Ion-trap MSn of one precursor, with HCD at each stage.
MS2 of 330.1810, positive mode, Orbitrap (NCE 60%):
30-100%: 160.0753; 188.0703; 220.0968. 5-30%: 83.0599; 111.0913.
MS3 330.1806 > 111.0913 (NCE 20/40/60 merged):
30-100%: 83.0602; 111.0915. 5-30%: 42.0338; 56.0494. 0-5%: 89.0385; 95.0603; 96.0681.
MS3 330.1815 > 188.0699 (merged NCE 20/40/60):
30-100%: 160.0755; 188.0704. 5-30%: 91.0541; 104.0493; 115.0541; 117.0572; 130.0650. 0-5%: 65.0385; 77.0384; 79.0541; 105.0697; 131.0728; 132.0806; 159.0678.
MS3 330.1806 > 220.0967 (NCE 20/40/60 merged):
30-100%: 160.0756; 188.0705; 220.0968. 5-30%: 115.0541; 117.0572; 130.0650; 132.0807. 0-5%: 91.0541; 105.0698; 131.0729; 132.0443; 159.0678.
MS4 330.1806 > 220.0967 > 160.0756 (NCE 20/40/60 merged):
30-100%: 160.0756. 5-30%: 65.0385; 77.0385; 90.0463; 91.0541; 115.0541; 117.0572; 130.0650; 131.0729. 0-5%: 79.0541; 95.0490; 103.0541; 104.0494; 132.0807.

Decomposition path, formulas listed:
C18H24N3O3+ -(C12H13NO3)-> C6H11N2+
C18H24N3O3+ -(C7H14N2O)-> C11H10NO2+
C18H24N3O3+ -(C6H10N2)-> C12H14NO3+ -(C2H4O2)-> C10H10NO+
Question: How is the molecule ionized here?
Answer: [M+H]+
Question: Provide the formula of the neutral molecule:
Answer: C18H23N3O3
Question: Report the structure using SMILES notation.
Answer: O=C1CCCC2=C1C(c1cn(CC)nc1C)C(C(=O)OC)=C(C)N2
Question: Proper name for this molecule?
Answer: methyl 4-(1-ethyl-3-methyl-1H-pyrazol-4-yl)-2-methyl-5-oxo-1,4,5,6,7,8-hexahydro-3-quinolinecarboxylate
